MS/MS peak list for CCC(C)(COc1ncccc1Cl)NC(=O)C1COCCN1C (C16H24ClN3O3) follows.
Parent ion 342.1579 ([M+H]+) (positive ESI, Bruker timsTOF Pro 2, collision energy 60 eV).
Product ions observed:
70.066: 67;
72.081: 45;
100.076: 1000;
114.092: 130;
130.006: 25
CCS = 180.2
